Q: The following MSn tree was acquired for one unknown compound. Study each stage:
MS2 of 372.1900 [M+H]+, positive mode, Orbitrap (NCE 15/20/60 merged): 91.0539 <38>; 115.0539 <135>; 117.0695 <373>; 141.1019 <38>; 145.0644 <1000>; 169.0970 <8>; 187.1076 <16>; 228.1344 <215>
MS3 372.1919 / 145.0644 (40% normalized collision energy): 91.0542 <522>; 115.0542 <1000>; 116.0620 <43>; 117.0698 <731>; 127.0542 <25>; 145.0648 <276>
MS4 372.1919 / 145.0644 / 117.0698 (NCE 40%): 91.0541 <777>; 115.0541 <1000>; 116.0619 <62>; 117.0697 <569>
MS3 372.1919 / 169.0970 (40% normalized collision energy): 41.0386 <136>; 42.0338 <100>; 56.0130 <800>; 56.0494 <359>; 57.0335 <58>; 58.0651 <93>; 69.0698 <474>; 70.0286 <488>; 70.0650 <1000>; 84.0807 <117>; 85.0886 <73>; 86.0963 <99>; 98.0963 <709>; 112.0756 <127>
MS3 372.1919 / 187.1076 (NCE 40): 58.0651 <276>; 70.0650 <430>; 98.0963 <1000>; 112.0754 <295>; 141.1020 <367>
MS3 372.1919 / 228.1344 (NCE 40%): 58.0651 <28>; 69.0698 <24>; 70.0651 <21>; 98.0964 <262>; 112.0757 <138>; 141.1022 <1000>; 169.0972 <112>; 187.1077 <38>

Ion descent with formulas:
C20H26N3O4+, minus C10H17N3O3 gives C10H9O+, minus CO gives C9H9+
C20H26N3O4+, minus C12H13NO2 gives C8H13N2O2+
C20H26N3O4+, minus C10H8O gives C10H18N3O3+
Neutral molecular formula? C20H25N3O4
Top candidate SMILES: CCC1(CC)NC(=O)N(CC(=O)N(C)C(C)c2cc3ccccc3o2)C1=O
